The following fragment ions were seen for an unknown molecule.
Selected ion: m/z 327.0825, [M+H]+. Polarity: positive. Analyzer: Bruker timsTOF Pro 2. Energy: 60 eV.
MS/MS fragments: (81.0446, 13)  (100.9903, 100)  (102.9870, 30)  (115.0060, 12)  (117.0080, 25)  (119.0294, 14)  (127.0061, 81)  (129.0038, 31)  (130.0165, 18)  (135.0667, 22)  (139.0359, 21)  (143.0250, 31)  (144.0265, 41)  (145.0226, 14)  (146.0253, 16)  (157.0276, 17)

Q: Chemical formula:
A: C14H13ClF2N4O
Q: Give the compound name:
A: 5-chloro-6-[2-(3,4-difluorophenyl)morpholin-4-yl]pyrimidin-4-amine
Q: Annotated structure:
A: n1cnc(N2CCOC(c3ccc(F)c(F)c3)C2)c(Cl)c1N
